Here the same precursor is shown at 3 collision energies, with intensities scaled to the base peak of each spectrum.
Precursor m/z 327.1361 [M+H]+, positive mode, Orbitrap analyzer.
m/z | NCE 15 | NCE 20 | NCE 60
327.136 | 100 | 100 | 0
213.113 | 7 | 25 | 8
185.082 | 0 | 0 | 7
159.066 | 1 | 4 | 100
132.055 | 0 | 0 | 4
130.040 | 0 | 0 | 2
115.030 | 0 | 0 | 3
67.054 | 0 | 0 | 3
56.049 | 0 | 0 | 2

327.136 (C16H16FN6O+) is most intense at low collision energy but is overtaken by 159.066 (C8H7N4+) at high collision energy.
Question: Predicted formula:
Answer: C16H15FN6O
Question: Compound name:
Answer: 5-fluoro-2-[(1-{pyrido[2,3-d]pyrimidin-4-yl}piperidin-4-yl)oxy]pyrimidine
Question: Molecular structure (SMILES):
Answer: c12ncccc1c(N1CCC(Oc3ncc(F)cn3)CC1)ncn2
